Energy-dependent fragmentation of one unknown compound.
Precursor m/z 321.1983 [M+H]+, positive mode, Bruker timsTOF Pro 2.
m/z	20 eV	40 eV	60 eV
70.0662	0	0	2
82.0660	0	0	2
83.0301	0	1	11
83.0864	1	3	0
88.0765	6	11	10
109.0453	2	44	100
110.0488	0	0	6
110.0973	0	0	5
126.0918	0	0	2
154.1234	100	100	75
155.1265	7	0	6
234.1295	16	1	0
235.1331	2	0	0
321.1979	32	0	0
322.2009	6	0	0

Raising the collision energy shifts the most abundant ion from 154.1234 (C9H16NO+) to 109.0453 (C7H6F+).
Chemical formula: C18H25FN2O2. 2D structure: O=C(CC1(N2CCOCC2)CCCC1)NCc1ccc(F)cc1.
